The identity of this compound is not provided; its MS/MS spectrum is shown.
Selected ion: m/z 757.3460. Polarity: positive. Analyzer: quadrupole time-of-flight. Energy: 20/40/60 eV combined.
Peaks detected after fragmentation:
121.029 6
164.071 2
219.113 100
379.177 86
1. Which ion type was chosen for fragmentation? [2M+H]+
2. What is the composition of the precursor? C42H45N8O6+
3. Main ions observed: 379.177 C21H23N4O3+; 219.113 C12H15N2O2+; 121.029 C7H5O2+
4. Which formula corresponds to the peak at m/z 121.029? C7H5O2+
5. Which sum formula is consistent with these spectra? C21H22N4O3
6. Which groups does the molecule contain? amide; phenol; tertiary amine; benzene ring; piperazine
7. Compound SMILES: Cc1ccccc1-c1nnc(CN2CCN(C(=O)c3cccc(O)c3)CC2)o1
8. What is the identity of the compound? 3-(4-{[5-(2-methylphenyl)-1,3,4-oxadiazol-2-yl]methyl}piperazine-1-carbonyl)phenol
